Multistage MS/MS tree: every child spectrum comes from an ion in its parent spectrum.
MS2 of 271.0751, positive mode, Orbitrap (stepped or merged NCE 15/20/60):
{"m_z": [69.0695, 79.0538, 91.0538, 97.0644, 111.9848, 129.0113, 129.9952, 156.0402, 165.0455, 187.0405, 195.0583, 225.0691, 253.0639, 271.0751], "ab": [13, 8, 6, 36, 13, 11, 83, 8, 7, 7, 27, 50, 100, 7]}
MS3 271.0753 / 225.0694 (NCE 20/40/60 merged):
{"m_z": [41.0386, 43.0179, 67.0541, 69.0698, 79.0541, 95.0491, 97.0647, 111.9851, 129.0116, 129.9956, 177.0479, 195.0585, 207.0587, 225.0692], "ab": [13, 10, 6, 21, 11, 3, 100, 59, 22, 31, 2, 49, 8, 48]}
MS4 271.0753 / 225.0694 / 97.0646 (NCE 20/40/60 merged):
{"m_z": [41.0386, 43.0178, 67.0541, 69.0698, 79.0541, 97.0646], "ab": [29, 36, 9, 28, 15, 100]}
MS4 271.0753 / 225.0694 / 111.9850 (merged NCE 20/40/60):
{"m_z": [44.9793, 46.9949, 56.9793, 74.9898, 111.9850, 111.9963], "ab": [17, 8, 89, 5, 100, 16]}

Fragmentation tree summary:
C11H15N2O4S+, minus CH2O2 gives C10H13N2O2S+, minus C4H4N2OS gives C6H9O+
C11H15N2O4S+, minus CH2O2 gives C10H13N2O2S+, minus C6H11NO gives C4H2NOS+
ADDUCT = [M+H]+
FORMULA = C11H14N2O4S
NAME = 4-{[(1,3-thiazol-4-yl)formamido]methyl}oxane-4-carboxylic acid
SMILES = O=C(NCC1(C(=O)O)CCOCC1)c1cscn1
